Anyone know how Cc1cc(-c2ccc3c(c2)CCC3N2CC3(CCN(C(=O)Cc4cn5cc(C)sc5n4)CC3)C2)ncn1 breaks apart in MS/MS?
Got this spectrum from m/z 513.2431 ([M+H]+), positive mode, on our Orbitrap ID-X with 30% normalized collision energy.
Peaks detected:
strong (>30%): 127.1230 [C7H15N2+] 209.1077 [C14H13N2+]
medium (5-30%): 151.0327 [C7H7N2S+] 179.0277 [C8H7N2OS+] 305.1438 [C15H21N4OS+] 335.2235 [C21H27N4+]
